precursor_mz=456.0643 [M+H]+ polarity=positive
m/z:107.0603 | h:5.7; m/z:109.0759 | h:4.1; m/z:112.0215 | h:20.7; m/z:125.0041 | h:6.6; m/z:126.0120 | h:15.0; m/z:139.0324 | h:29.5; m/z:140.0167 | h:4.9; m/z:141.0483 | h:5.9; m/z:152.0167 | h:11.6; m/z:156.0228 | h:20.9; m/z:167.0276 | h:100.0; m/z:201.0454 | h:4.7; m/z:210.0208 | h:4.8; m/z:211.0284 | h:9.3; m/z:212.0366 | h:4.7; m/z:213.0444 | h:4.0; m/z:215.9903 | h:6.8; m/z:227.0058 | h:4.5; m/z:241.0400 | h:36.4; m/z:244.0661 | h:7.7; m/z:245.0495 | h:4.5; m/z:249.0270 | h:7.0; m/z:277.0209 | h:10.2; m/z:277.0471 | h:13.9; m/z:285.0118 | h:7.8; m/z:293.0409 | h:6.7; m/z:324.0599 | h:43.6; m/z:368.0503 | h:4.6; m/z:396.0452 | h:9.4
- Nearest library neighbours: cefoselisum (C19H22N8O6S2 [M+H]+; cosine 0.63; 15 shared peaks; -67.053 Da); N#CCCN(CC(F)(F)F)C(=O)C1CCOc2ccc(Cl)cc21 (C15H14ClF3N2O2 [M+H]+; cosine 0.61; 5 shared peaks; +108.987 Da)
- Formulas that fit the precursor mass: C16H17N5O7S2 (+0.2 ppm), C21H15Cl2F4N3 (-2.0 ppm), C17H15F5NO6P (+2.9 ppm), C11H17F4N5O6S2 (+3.0 ppm); 174 CHNOPSFCl formulas within 5 ppm
- What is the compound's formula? C16H17N5O7S2
- What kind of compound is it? Beta lactams
- Predicted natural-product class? Amino acids and Peptides; β-lactams
- Any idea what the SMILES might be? CON=C(C(=O)NC1C(=O)N2C(C(=O)O)=C(COC(C)=O)CSC12)c1csc(N)n1
- What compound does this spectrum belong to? cefotaxime
- It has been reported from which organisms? Melodinus khasianus, Melodinus cochinchinensis
- Instrument: Orbitrap ID-X
- CE: 15% (normalized)
